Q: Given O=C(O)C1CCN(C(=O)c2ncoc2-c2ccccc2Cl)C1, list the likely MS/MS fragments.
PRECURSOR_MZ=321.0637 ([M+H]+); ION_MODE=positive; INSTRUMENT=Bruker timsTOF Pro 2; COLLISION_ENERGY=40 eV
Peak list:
- 150.0111:100 <C8H5ClN+>
- 206.0012:58 <C10H5ClNO2+>
- 178.0060:42 <C9H5ClNO+>
- 138.9955:26
- 123.0004:9
- 196.0166:3
- 143.0371:3
